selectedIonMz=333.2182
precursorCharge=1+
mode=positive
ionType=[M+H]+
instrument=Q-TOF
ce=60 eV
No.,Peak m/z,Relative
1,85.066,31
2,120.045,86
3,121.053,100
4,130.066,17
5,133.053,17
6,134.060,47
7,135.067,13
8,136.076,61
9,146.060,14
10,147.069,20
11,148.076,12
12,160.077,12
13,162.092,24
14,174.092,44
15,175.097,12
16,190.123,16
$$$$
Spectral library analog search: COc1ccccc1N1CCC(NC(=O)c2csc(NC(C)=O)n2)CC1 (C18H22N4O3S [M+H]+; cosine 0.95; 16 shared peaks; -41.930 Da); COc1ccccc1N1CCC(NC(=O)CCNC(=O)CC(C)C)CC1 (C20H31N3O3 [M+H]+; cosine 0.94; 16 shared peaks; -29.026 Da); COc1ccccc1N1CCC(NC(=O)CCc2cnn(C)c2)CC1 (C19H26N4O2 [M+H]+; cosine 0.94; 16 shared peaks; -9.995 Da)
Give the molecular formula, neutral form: C19H28N2O3
Structure, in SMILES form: COc1ccccc1N1CCC(NC(=O)CC2CCCCO2)CC1
What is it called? N-[1-(2-methoxyphenyl)piperidin-4-yl]-2-(oxan-2-yl)acetamide
